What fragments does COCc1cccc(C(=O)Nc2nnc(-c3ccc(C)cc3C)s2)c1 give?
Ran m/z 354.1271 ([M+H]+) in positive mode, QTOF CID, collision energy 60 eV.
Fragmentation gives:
89.039, 100%;
91.055, 15%;
121.065, 15%;
149.060, 13%;
77.039, 9%;
119.050, 6%;
132.082, 4%;
117.058, 4%
CCS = 190.9
